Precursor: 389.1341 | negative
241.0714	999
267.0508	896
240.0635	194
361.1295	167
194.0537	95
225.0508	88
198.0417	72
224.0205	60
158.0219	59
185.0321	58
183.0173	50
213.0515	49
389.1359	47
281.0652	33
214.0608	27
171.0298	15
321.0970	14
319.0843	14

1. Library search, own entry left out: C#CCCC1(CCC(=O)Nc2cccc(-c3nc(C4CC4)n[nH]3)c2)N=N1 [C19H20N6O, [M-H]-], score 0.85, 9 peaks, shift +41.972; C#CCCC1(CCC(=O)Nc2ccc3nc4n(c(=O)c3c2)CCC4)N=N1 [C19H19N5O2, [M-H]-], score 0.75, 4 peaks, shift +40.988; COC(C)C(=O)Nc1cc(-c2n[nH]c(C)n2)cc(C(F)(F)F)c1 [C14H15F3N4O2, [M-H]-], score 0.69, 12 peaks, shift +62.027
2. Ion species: [M-H]-
3. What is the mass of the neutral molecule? 390.1416
4. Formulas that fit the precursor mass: C18H17F3N6O (-0.6 ppm), C15H30Cl2FN2O2P (+2.0 ppm), C14H32Cl2N4S2 (-8.1 ppm), C17H27FN2O3S2 (-8.6 ppm); 139 CHNOPSFCl formulas within 10 ppm
5. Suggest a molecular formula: C18H17F3N6O
6. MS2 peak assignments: 361.1295 C18H16F3N4O-, 267.0508 C11H6F3N4O-, 241.0714 C10H8F3N4-, 194.0537 C9H6F2N3-, 158.0219 C7H3F3N-
7. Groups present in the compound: amide, benzene ring, trifluoromethyl, alkyne
8. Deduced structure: C#CCCC1(CCC(=O)Nc2cc(-c3n[nH]c(C)n3)cc(C(F)(F)F)c2)N=N1
9. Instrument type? Bruker timsTOF Pro 2
10. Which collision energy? stepped 20/40/60 eV
11. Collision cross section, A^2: 188.5
